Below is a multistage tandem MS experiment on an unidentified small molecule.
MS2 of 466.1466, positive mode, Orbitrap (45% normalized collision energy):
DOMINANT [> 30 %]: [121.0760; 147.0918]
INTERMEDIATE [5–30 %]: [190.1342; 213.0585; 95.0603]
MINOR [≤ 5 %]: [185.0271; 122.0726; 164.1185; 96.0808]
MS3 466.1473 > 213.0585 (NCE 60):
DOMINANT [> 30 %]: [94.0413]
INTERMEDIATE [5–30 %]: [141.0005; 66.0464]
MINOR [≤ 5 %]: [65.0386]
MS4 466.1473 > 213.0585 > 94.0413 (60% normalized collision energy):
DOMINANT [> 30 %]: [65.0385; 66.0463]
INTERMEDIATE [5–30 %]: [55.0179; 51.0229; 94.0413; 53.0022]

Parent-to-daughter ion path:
C21H28N3O5S2+ -(C11H15N3O2S)-> C10H13O3S+ -(C4H7O2S)-> C6H6O+
Q: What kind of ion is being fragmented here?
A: [M+H]+
Q: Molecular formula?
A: C21H27N3O5S2
Q: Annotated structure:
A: CCOc1ccc(S(=O)(=O)C2CS(=O)(=O)CC2N2CCN(c3ccccn3)CC2)cc1
